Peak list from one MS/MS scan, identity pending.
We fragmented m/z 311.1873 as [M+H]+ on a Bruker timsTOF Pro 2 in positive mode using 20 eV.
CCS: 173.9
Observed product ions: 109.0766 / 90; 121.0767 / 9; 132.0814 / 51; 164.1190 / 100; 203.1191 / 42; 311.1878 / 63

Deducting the [M+H]+ adduct from the precursor gives 311.1873 - 1.0073 = 310.1800 Da.
Entry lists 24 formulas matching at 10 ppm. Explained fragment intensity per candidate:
C15H23FN4O2 -1.5 ppm, 100%
C18H22N4O +2.1 ppm, 100%
C8H20F2N10O +3.4 ppm, 97%
C11H19FN10 +7.1 ppm, 86%
C15H26N4OS -8.7 ppm, 100%
Candidate C18H22N4O preferred (+2.1 ppm, RDBE 10); candidates such as C15H23FN4O2 achieve the same coverage only with more heteroatom kinds.
Interpreting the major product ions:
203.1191 C12H15N2O+, loss of C6H8N2
164.1190 C9H14N3+, loss of C9H9NO
132.0814 C9H10N+, loss of C9H13N3O
121.0767 C7H9N2+, loss of C11H14N2O
109.0766 C6H9N2+, loss of C12H14N2O
Our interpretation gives 1-(2,3-dihydro-1H-indol-1-yl)-2-{1-methyl-1H,4H,5H,6H,7H-imidazo[4,5-c]pyridin-5-yl}propan-1-one (C18H22N4O): c12ncn(C)c1CCN(C(C)C(=O)N1CCc3ccccc31)C2
